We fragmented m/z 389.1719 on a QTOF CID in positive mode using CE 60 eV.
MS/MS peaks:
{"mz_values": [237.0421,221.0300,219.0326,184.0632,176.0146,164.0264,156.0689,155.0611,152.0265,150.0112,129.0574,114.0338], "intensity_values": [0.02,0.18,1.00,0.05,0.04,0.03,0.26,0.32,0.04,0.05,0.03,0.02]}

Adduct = [M+H]+
Formula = C20H25ClN4O2
Smiles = C1CN(C(=O)c2cc(C)n(-c3ccccc3Cl)n2)CCC12COC(CN)C2
Name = 1-{8-[1-(2-chlorophenyl)-5-methyl-1H-pyrazole-3-carbonyl]-2-oxa-8-azaspiro[4.5]decan-3-yl}methanamine
